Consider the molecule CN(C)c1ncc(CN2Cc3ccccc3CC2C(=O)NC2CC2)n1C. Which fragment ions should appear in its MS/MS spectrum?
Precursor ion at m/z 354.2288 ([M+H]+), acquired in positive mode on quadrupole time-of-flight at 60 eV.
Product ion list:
94.0536; 0.13 = C5H6N2+ | 95.0614; 0.30 = C5H7N2+ | 111.0797; 0.11 | 123.0800; 0.08 | 126.1037; 0.18 = C6H12N3+ | 130.0661; 0.18 = C9H8N+ | 132.0818; 0.33 = C9H10N+ | 138.1033; 1.00 = C7H12N3+
Ion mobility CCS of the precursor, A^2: 185.8
